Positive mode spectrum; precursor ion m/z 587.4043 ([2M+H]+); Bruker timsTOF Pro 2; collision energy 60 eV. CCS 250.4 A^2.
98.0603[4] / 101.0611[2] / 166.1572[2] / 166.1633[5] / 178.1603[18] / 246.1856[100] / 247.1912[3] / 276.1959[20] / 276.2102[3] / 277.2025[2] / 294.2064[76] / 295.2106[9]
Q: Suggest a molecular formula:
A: C17H27NO3
Q: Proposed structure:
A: O=C(NCC1C2CC3CC(C2)CC1C3)C1(O)CCOCC1
